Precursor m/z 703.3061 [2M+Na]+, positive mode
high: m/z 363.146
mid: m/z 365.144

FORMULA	C15H24N4O3S
RDBE	6
INSTRUMENT	Bruker timsTOF Pro 2
COLLISION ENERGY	stepped 20/40/60 eV
CCS	255.9
